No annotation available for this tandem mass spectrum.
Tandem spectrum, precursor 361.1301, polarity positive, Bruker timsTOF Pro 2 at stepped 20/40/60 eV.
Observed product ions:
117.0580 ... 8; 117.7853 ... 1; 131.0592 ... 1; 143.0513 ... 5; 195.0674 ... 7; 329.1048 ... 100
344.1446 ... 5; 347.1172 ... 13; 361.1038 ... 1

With [M+H]+ as the ion type, we get M = 361.1301 - 1.0073 = 360.1228.
Candidates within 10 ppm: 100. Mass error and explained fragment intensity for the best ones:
C17H17FN4O4 -1.6 ppm, 96%
C20H16N4O3 +1.6 ppm, 96%
C12H17F5N4O3 +2.1 ppm, 96%
C10H14F2N10O3 +2.7 ppm, 96%
Result: C20H16N4O3 (+1.6 ppm, RDBE 15). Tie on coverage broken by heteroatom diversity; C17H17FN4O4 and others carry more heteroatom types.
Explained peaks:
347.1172 C19H15N4O3+, loss of CH2
329.1048 C19H13N4O2+, loss of methanol (CH4O)
195.0674 C11H7N4+, loss of C9H10O3
117.0580 C8H7N+, loss of C12H10N3O3
Annotated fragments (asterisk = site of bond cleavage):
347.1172 *OC(=O)c1cc(C(=O)Nc2ccc3[nH]ccc3c2)n(-c2ccccc2)n1
329.1048 *C(=O)c1cc(C(=O)Nc2ccc3[nH]ccc3c2)n(-c2ccccc2)n1
117.0580 *c1ccc2[nH]ccc2c1
Matched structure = methyl 5-[(1H-indol-5-yl)carbamoyl]-1-phenyl-1H-pyrazole-3-carboxylate, C20H16N4O3, COC(=O)c1cc(C(=O)Nc2ccc3[nH]ccc3c2)n(-c2ccccc2)n1
